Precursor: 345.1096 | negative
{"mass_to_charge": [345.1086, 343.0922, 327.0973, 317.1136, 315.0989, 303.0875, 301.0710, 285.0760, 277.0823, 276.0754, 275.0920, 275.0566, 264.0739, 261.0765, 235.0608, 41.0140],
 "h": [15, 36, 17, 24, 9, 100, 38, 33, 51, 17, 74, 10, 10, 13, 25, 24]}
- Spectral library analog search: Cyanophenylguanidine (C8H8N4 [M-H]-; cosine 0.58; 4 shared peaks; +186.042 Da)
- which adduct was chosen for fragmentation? [M-H]-
- Neutral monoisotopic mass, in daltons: 346.1178
- Which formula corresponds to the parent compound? C18H14N6O2
- Main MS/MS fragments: 327.0973 C18H11N6O-, 317.1136 C17H13N6O-, 285.0760 C17H9N4O-
- Structural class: Organoheterocyclic compounds > Pteridines and derivatives
- What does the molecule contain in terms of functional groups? phenol; benzene ring; pyrimidine
- Structure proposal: Nc1nc(N)c2nc(-c3cccc(O)c3)c(-c3cccc(O)c3)nc2n1
- Instrument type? Orbitrap ID-X
- Which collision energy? NCE 45%
